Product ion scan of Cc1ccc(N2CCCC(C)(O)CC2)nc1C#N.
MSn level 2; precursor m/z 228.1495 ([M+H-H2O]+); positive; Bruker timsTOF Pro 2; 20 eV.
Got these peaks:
pic 67.054 / 12 C5H7+
pic 93.070 / 6 C7H9+
pic 95.086 / 58 C7H11+
pic 134.072 / 15 C7H8N3+
pic 146.072 / 63 C8H8N3+
pic 160.088 / 100 C9H10N3+
pic 172.087 / 7 C10H10N3+
pic 228.150 / 96 C14H18N3+
Collision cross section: 152.7
